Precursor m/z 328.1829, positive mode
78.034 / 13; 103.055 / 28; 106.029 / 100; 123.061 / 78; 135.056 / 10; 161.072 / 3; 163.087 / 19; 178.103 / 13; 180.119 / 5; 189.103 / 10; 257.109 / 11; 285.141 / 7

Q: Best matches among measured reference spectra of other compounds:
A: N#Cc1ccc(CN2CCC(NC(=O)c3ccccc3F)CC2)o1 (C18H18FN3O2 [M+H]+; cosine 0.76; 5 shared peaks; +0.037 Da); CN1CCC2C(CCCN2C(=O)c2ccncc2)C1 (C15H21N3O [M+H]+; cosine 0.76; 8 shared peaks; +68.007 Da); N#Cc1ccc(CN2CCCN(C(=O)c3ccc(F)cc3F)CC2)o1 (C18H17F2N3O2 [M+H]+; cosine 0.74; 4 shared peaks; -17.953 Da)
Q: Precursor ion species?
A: [M+H]+
Q: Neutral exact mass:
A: 327.1747
Q: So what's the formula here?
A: C19H22FN3O
Q: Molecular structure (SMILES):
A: c1(CCN2CCCN(C(=O)c3ccncc3)CC2)ccccc1F
Q: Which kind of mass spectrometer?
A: Bruker timsTOF Pro 2
Q: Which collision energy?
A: 40 eV
Q: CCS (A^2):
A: 173.6
